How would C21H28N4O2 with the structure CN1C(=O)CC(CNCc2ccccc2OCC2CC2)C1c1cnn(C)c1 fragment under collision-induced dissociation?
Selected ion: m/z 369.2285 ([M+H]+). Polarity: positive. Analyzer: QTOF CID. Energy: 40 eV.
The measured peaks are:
67.0543/3.1 = C5H7+; 77.0391/5.0 = C6H5+; 79.0543/4.9 = C6H7+; 91.0543/82.2 = C7H7+; 95.0603/4.1 = C5H7N2+; 105.0700/54.4 = C8H9+; 107.0494/69.7 = C7H7O+; 119.0495/76.4 = C8H7O+; 121.0649/9.6 = C8H9O+; 121.0765/5.6 = C7H9N2+; 128.0624/5.4 = C10H8+; 131.0499/3.5 = C9H7O+; 132.0578/9.5 = C7H6N3+; 133.0654/100.0 = C9H9O+; 133.1021/4.8 = C10H13+; 143.0853/4.0 = C11H11+; 146.0730/30.0 = C8H8N3+; 149.0718/4.0 = C8H9N2O+; 161.0966/36.1 = C11H13O+; 180.1136/22.2 = C9H14N3O+
